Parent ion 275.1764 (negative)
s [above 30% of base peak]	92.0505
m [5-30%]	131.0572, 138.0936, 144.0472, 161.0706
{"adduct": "[M-H]-", "candidate_formulas": "C16H24N2O2 (-0.4 ppm), C14H29O3P (-6.4 ppm), C14H23F3N2 (+8.5 ppm); 9 CHNOPSFCl formulas within 10 ppm", "formula": "C16H24N2O2", "precursor_ion": "C16H23N2O2-", "fragments": "144.0472 C9H6NO-; 138.0936 C8H12NO-; 92.0505 C6H6N-", "smiles": "Cc1cc(C(=O)NC(CCO)C2CCCCC2)ccn1", "name": "N-(1-cyclohexyl-3-hydroxypropyl)-2-methylpyridine-4-carboxamide", "instrument": "Bruker timsTOF Pro 2", "collision_energy": "60 eV", "ccs": "174.2"}
